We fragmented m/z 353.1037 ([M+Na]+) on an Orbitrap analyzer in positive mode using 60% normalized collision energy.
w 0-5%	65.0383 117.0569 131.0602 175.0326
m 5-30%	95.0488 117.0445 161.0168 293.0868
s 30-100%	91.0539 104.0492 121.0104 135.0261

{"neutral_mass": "330.1150", "precursor_ion": "C16H18N4NaO2S+", "fragments": "161.0168 C8H5N2S+; 131.0602 C8H7N2+; 95.0488 C6H7O+", "formula": "C16H18N4O2S", "rdbe": "10", "groups": "amide, thiophene, pyrazole", "smiles": "Cc1noc(C)c1CC(=O)NCC(c1cccs1)n1cccn1"}
